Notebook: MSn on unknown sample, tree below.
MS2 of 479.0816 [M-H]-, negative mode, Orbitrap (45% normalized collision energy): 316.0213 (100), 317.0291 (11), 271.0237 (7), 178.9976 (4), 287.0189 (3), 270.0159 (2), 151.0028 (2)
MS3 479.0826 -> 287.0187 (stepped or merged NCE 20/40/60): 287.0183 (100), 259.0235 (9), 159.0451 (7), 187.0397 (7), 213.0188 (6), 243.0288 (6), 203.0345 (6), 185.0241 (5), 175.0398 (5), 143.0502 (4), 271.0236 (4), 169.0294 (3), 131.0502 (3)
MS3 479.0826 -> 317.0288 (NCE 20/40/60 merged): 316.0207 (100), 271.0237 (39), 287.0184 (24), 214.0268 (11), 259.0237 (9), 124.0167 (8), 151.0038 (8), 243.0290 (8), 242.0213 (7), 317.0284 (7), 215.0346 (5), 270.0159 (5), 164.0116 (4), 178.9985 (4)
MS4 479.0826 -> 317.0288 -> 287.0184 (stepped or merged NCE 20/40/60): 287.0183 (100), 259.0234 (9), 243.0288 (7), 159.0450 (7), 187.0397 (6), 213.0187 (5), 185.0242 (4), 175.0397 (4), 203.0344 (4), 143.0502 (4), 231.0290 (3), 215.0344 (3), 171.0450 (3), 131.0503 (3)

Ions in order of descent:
C21H19O13- -(C7H12O6)-> C14H7O7-
C21H19O13- -(C6H10O5)-> C15H9O8- -(CH2O)-> C14H7O7-
- What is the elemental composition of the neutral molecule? C21H20O13
- Anyone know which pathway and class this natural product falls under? Shikimates and Phenylpropanoids > Flavonoids > Flavonols
- Can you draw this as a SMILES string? O=c1c(OC2OC(CO)C(O)C(O)C2O)c(-c2cc(O)c(O)c(O)c2)oc2cc(O)cc(O)c12
- What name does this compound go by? myricetin-3-O-hexoside
